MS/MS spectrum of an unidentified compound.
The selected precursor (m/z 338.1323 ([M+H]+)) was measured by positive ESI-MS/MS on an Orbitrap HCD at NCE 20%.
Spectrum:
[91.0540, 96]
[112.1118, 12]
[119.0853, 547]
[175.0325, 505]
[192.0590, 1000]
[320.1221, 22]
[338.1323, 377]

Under [M+H]+, neutral M equals 338.1323 - 1.0073 = 337.1250 Da.
Formula: C19H19N3OS, +0.4 ppm, RDBE 12 (one of 30 candidates at 5 ppm).
How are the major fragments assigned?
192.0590 C9H10N3S+, loss of C10H10O
175.0325 C9H7N2S+, loss of C10H13NO
119.0853 C9H11+, loss of C10H9N3OS
91.0540 C7H7+, loss of C12H13N3OS; benzyl/tropylium
Fragment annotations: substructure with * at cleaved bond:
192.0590 *NCc1nccnc1-c1cccs1
175.0325 *Cc1nccnc1-c1cccs1
119.0853 *C(CC)c1ccccc1
91.0540 *C(*)c1ccccc1
Result: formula C19H19N3OS, SMILES CCC(C(=O)NCc1nccnc1-c1cccs1)c1ccccc1
